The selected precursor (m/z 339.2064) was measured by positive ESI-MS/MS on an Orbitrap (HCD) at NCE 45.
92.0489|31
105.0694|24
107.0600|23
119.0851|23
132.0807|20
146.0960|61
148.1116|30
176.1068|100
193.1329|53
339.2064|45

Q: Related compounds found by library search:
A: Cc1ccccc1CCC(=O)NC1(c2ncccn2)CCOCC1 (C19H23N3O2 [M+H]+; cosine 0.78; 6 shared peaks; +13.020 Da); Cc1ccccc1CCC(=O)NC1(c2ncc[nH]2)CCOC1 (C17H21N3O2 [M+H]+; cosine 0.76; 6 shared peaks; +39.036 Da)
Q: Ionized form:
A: [M+H]+
Q: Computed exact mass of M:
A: 338.1994
Q: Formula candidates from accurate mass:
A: C21H26N2O2 (-0.9 ppm), C18H30ClF3 (+0.9 ppm), C16H27ClN6 (+1.6 ppm); 13 CHNOPSFCl formulas within 5 ppm
Q: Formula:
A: C21H26N2O2
Q: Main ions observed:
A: 193.1329 C11H17N2O+, 176.1068 C11H14NO+, 148.1116 C10H14N+, 146.0960 C10H12N+, 119.0851 C9H11+, 107.0600 C6H7N2+, 105.0694 C8H9+, 92.0489 C6H6N+
Q: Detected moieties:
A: amide, benzene ring, pyridine
Q: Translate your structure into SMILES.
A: Cc1ccccc1CCC(=O)NC(c1cccnc1)C1CCOCC1
